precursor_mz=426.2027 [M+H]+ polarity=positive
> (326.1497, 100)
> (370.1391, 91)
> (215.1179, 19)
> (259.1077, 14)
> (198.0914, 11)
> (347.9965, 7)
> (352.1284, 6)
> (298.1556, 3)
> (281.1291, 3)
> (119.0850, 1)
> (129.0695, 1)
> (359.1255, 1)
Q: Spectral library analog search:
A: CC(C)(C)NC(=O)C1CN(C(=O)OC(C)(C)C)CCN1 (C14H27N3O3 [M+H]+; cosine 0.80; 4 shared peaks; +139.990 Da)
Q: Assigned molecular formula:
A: C23H27N3O5
Q: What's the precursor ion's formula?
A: C23H28N3O5+
Q: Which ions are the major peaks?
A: 370.1391 C19H20N3O5+, 326.1497 C18H20N3O3+, 215.1179 C13H15N2O+
Q: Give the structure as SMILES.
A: CC(C)(C)OC(=O)NCCCC#Cc1cccc2c1CN(C1CCC(=O)NC1=O)C2=O
Q: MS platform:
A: Orbitrap ID-X
Q: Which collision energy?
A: NCE 15
